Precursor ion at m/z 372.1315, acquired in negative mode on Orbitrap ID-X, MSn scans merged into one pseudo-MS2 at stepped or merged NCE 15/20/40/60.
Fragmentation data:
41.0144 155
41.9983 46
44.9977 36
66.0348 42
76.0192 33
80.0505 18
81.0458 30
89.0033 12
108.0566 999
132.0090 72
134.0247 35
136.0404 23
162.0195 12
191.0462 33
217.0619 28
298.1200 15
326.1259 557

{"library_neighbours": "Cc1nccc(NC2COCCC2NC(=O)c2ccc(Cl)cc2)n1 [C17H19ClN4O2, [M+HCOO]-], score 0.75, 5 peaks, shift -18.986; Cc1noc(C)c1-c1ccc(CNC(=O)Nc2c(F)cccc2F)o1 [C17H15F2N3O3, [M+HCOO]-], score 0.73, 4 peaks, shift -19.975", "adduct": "[M+HCOO]-", "formula": "C16H17N5O3", "precursor_ion": "C17H18N5O5-", "smiles": "O=C(Nc1ccc2c(c1)OCO2)N1CC(n2cc(C3CC3)nn2)C1"}
